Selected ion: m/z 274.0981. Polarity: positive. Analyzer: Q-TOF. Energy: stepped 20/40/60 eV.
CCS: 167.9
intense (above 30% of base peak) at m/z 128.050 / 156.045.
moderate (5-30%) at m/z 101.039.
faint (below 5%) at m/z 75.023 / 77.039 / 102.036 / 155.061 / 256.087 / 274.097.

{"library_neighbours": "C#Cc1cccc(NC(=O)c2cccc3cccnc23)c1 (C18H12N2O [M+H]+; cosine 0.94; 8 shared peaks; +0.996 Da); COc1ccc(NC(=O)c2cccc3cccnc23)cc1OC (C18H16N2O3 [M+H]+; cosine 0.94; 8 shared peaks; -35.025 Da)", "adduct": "[M+H]+", "formula": "C17H11N3O", "fragments": "256.087 C17H10N3+, 156.045 C10H6NO+, 128.050 C9H6N+, 102.036 C7H4N+, 77.039 C6H5+", "smiles": "N#Cc1cccc(NC(=O)c2cccc3cccnc23)c1"}
